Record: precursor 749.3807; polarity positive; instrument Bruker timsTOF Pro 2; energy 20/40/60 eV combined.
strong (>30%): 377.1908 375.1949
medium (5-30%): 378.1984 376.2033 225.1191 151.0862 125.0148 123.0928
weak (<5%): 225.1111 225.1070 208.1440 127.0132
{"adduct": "[2M+H]+", "formula": "C20H27ClN4O", "fragments": "375.1949 C20H28ClN4O+; 125.0148 C7H6Cl+; 123.0928 C7H11N2+", "smiles": "Cc1nn(C)c(C)c1CC(=O)N1CCCN(Cc2ccc(Cl)cc2)CC1"}
